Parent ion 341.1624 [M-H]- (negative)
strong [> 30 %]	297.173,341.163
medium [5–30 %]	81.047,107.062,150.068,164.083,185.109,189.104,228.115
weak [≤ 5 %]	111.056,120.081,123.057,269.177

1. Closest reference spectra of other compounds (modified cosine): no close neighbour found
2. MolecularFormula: C18H22N4O3
3. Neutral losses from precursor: CO2 (carbon dioxide) to 297.173
4. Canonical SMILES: Cc1ccc(N2CCN(C(=O)c3cc(C(=O)O)nn3C)CC2)c(C)c1
5. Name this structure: 5-[4-(2,4-dimethylphenyl)piperazine-1-carbonyl]-1-methyl-1H-pyrazole-3-carboxylic acid
6. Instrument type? Bruker timsTOF Pro 2
7. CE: stepped 20/40/60 eV
8. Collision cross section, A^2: 203.8
